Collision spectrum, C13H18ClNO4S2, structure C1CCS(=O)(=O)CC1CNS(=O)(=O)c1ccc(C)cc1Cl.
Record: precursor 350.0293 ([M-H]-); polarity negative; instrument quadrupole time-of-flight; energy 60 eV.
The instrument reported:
63.9636|64; 77.9659|100; 104.0512|58; 133.0328|20; 140.0278|20; 155.0149|6; 168.0136|9; 203.9896|60
Ion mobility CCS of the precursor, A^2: 177.9
